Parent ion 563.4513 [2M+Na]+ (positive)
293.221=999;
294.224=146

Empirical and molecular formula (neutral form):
C15H30N2O2
Which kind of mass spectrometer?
Bruker timsTOF Pro 2
Which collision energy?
40 eV
Collision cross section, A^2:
228.8
